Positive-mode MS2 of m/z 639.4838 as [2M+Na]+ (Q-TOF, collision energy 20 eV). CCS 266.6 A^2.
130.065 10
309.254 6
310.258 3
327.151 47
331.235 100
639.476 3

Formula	C18H32N2O2
Precursor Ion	C36H64N4NaO4+
Fragments	331.235 C18H32N2NaO2+
Smiles	C(=O)(NCCC1CC(O)C1)NC1CCC2(CCCCC2)CC1
